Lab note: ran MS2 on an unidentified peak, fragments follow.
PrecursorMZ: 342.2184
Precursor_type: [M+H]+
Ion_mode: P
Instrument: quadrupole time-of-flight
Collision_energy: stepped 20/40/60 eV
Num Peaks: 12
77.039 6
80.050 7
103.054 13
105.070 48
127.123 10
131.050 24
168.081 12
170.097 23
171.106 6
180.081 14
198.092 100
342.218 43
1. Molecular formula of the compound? C20H27N3O2
2. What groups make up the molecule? amide, alcohol, tertiary amine, benzene ring, piperazine
3. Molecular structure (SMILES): CC(O)CN1CCN(C(=O)c2cccn2CCc2ccccc2)CC1
4. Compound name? 1-{4-[1-(2-phenylethyl)-1H-pyrrole-2-carbonyl]piperazin-1-yl}propan-2-ol
